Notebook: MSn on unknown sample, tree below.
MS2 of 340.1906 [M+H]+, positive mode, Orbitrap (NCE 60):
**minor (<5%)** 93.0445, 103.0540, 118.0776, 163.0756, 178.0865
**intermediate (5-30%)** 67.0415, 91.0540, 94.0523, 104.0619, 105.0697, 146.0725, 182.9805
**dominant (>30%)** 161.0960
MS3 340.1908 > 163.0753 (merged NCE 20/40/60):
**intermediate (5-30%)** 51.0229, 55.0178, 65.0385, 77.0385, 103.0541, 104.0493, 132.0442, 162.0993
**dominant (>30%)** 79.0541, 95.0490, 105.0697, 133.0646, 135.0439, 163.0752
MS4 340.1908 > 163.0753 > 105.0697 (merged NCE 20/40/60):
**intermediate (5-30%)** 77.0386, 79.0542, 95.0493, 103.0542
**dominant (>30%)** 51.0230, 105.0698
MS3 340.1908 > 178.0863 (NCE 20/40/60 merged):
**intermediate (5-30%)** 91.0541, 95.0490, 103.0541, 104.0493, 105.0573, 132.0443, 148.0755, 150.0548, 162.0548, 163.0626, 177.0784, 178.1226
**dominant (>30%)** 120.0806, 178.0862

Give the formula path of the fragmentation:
C21H26NO3+ -(C11H15NO)-> C10H11O2+ -(C2H2O2)-> C8H9+
C21H26NO3+ -(C11H14O)-> C10H12NO2+
- So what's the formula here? C21H25NO3
- 2D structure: CCCc1cc2c(cc1NC(=O)c1ccc(C(C)(C)C)cc1)OCO2
